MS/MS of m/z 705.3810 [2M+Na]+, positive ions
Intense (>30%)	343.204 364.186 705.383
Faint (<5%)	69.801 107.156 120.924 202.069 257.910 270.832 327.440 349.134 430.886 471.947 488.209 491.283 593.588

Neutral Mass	341.1964
Formula	C17H23N7O
Groups	amide, imidazole
Smiles	CC1(C)CN(C(=O)c2nc3n(n2)CCCN3)C1c1nccn1C1CC1
Instrument	Bruker timsTOF Pro 2
Collision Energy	20 eV
Ccs	258.8
